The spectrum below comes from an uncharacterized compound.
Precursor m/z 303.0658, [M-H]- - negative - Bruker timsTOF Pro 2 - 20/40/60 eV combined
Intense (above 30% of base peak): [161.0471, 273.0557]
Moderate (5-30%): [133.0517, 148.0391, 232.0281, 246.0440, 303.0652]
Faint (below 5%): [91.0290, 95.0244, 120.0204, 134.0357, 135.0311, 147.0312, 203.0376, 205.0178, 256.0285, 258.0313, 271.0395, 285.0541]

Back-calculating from [M-H]-, 303.0658 + 1.0073 yields a neutral mass of 304.0731 Da.
formula_candidates=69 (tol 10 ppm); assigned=C14H13ClN4O2; error=+1.2 ppm; rdbe=10
Assign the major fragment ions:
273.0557 C13H10ClN4O-, loss of formaldehyde (CH2O)
256.0285 C13H7ClN3O-, loss of CH5NO
161.0471 C7H5N4O-, loss of C7H7ClO
133.0517 C6H5N4-, loss of C8H7ClO2
Note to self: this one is Cc1noc2ncnc(NC(CO)c3cccc(Cl)c3)c12, C14H13ClN4O2.
